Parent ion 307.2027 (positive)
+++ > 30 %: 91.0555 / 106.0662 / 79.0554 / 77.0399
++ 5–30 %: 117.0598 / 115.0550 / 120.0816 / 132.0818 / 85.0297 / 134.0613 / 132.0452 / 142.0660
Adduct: [M+H]+
Formula: C17H26N2O3
Smiles: c1c(CN2CC(C)OC(C)C2)cccc1NC(=O)CCOC
Instrument: Bruker timsTOF Pro 2
Collision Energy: 60 eV
Ccs: 178.9
